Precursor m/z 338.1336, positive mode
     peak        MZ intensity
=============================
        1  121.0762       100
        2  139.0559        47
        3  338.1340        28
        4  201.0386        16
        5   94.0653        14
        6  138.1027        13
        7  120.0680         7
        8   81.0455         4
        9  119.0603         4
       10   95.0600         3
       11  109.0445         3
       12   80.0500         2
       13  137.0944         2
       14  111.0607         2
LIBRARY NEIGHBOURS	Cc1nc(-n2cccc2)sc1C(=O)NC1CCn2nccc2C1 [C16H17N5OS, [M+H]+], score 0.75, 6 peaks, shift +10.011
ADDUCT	[M+H]+
NEUTRAL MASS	337.1260
FORMULA	C16H20FN3O2S
FRAGMENTS	201.0386 C9H10FO2S+; 138.1027 C7H12N3+; 121.0762 C7H9N2+; 120.0680 C7H8N2+; 94.0653 C6H8N+
SMILES	CC(NC1CCc2[nH]ncc2C1)c1ccc(S(C)(=O)=O)c(F)c1
INSTRUMENT	Bruker timsTOF Pro 2
COLLISION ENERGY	40 eV
CCS	166.2
